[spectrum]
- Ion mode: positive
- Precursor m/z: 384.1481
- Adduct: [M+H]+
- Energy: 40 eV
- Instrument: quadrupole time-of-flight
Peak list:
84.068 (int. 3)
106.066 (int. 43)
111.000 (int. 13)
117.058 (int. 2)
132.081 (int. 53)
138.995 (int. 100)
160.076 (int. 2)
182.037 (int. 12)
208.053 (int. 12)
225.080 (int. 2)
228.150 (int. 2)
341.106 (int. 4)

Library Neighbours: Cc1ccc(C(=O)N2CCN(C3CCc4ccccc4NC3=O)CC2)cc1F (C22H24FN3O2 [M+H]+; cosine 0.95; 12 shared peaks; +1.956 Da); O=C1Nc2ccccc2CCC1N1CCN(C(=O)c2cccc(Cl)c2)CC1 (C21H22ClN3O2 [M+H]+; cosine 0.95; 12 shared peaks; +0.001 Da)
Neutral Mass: 383.1401
Formula: C21H22ClN3O2
Precursor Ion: C21H23ClN3O2+
Smiles: O=C1Nc2ccccc2CCC1N1CCN(C(=O)c2ccc(Cl)cc2)CC1
